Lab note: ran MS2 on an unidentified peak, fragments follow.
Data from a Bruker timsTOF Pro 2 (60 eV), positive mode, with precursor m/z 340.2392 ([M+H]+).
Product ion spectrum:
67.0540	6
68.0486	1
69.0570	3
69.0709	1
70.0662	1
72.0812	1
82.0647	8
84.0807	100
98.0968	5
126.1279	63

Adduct [M+H]+ -> M = 340.2392 - 1.0073 = 339.2319 Da
Accurate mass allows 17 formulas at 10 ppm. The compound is C21H29N3O (+2.5 ppm, 9 rings plus double bonds).
Observed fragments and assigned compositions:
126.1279 C8H16N+, loss of C13H14N2O
98.0968 C6H12N+, loss of C15H18N2O
84.0807 C5H10N+, loss of C16H20N2O; tetrahydropyridinium (piperidine type)
82.0647 C5H8N+, loss of C16H22N2O
67.0540 C5H7+, loss of C16H23N3O
Interpreted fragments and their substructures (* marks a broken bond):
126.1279 *C1CCN(C(C)C)CC1
82.0647 *C1CCN(*)CC1
We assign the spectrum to 2-{methyl[1-(propan-2-yl)piperidin-4-yl]amino}-N-(naphthalen-1-yl)acetamide, formula C21H29N3O, SMILES CC(C)N1CCC(N(C)CC(=O)Nc2cccc3ccccc23)CC1.
